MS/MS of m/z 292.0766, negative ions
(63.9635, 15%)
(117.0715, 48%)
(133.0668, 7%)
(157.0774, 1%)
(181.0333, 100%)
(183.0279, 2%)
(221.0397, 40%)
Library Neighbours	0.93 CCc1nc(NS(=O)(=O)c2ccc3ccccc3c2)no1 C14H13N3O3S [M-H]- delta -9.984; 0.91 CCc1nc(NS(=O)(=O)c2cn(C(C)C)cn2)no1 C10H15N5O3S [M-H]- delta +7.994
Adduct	[M-H]-
Formula	C13H15N3O3S
Fragments	181.0333 C9H9O2S-; 117.0715 C9H9-; 63.9635 O2S-
Smiles	CCc1nc(NS(=O)(=O)c2ccc3c(c2)CCC3)no1
Instrument	Bruker timsTOF Pro 2
Collision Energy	40 eV
Ccs	171.4
